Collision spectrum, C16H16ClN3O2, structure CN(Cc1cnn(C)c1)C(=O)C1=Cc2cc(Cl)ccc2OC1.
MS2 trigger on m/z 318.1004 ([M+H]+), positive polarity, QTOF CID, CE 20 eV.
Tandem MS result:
[95.061,100]
[109.040,3]
[124.087,9]
[193.006,38]
[275.058,24]
[318.100,43]
